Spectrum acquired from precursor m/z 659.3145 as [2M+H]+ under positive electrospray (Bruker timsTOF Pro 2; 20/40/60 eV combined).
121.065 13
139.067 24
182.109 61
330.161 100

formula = C18H20FN3O2
fragments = 330.161 C18H21FN3O2+, 182.109 C9H13FN3+, 139.067 C7H8FN2+, 121.065 C8H9O+
groups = amide, methoxy, benzene ring, pyridine, piperazine, aryl fluoride
smiles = COc1cccc(CC(=O)N2CCN(c3ncccc3F)CC2)c1
